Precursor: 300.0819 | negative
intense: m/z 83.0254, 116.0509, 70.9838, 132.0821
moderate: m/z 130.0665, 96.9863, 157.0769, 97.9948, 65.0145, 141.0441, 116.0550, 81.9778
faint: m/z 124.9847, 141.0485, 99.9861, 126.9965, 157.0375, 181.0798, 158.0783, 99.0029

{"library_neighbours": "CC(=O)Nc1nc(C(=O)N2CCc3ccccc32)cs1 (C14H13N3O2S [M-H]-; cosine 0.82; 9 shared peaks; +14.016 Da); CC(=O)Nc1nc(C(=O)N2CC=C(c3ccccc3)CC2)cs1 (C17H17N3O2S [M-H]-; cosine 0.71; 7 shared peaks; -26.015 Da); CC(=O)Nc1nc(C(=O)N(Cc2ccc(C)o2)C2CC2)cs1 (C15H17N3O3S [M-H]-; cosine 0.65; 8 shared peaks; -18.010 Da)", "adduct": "[M-H]-", "candidate_formulas": "C12H16FN3O3S (-1.5 ppm), C15H15N3O2S (+2.3 ppm), C12H13F6NO (-3.2 ppm), C13H17FNO4P (+4.2 ppm); 44 CHNOPSFCl formulas within 10 ppm", "formula": "C15H15N3O2S", "smiles": "CC(=O)Nc1nc(C(=O)N2c3ccccc3CC2C)cs1", "instrument": "Bruker timsTOF Pro 2", "collision_energy": "60 eV", "ccs": "172.5"}
